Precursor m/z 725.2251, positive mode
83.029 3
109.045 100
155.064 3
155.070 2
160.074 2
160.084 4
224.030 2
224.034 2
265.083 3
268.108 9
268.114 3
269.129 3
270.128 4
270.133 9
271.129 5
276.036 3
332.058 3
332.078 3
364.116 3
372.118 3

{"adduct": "[2M+H]+", "neutral_mass": "362.1100", "formula": "C18H19FN2O3S", "precursor_ion": "C36H39F2N4O6S2+", "fragments": "109.045 C7H6F+", "smiles": "CN(Cc1ccccc1F)S(=O)(=O)c1ccc(N2CCCC2=O)cc1", "instrument": "Bruker timsTOF Pro 2", "collision_energy": "60 eV"}
